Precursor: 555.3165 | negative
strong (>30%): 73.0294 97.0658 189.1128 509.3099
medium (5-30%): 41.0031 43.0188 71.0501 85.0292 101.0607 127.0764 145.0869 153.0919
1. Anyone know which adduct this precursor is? [M+HCOO]-
2. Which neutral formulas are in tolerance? C26H48F2O5S (-1.5 ppm), C28H46O8 (-1.9 ppm), C27H47ClN4OS (+4.7 ppm); 57 CHNOPSFCl formulas within 5 ppm
3. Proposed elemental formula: C28H46O8
4. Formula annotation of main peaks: 509.3099 C28H45O8-, 189.1128 C9H17O4-, 127.0764 C7H11O2-, 97.0658 C6H9O-, 73.0294 C3H5O2-
5. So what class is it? Lipids and lipid-like molecules > Steroids and steroid derivatives > Bile acids, alcohols and derivatives
6. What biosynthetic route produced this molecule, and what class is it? Terpenoids > Steroids > Ecdysteroids
7. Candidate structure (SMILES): CC(CC(O)C(C)(O)C1CCC2(O)C3=CC(=O)C4CC(O)C(O)CC4(C)C3CCC12C)C(C)(O)CO
8. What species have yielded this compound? Chenopodium quinoa
9. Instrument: Orbitrap ID-X, MSn scans merged into one pseudo-MS2
10. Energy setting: NCE 20/30/40/60 merged
